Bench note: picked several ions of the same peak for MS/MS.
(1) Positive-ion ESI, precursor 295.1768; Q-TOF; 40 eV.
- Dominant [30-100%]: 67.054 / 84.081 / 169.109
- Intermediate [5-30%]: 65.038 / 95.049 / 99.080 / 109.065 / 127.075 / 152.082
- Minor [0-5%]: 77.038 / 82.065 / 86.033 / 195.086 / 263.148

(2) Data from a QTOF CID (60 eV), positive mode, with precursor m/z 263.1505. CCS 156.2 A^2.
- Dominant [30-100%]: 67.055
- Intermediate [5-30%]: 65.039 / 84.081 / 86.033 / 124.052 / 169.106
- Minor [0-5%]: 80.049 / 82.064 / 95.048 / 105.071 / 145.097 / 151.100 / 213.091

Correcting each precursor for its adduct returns 294.1695 from 295.1768 as [M+H]+, 294.1694 from 263.1505 as [M+H-CH3OH]+.
Q: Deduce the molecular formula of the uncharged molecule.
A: C14H22N4O3
Q: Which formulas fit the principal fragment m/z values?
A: from the [M+H]+ precursor, 169.109 C7H13N4O+; 127.075 C7H11O2+; 95.049 C6H7O+; 84.081 C5H10N+; 67.054 C5H7+
Q: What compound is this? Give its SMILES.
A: C1CC(n2cn[nH]c2=O)CCN1C(=O)C1CCC(OC)C1
